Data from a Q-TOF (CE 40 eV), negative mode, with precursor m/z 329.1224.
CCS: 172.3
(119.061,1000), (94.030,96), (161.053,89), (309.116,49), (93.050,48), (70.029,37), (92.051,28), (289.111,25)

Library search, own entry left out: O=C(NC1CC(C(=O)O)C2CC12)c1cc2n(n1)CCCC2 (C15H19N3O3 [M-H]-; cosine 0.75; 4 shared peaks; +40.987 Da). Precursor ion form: [M-H]-. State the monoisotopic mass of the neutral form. 330.1304. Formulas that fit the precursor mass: C9H18ClF3N8 (+0.5 ppm), C13H28Cl2N2OS (-0.8 ppm), C14H17F3N4O2 (-2.1 ppm), C14H23ClN4OS (+4.7 ppm), C12H19FN6O2S (+6.8 ppm); 60 CHNOPSFCl formulas within 10 ppm. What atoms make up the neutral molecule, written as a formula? C14H17F3N4O2. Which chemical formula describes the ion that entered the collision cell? C14H16F3N4O2-. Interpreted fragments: 161.053 C6H7F2N2O-, 119.061 C7H7N2-, 94.030 C5H4NO-. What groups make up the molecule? amide; lactam; piperazine; pyrazole; trifluoromethyl. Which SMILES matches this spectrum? O=C1CN(C(=O)C2CCCc3[nH]ncc32)CCN1CC(F)(F)F. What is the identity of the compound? 4-(4,5,6,7-tetrahydro-1H-indazole-4-carbonyl)-1-(2,2,2-trifluoroethyl)piperazin-2-one.
